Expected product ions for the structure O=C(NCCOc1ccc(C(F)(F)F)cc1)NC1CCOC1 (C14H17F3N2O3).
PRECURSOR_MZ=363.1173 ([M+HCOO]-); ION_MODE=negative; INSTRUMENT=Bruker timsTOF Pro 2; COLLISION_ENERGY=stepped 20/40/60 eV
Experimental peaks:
W [0-5%] at m/z 121.0095,141.0164.
M [5-30%] at m/z 204.0638,363.1169.
S [30-100%] at m/z 161.0222.
Collision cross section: 185.2
